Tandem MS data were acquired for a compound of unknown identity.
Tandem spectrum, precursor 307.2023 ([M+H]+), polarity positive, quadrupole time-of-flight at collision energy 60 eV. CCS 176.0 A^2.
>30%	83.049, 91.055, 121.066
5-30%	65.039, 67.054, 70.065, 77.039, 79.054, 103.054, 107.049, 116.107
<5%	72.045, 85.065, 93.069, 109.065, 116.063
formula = C17H26N2O3
groups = urea, benzene ring
smiles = Cc1ccc(OCC(C)NC(=O)N(C)CC2CCOC2)cc1
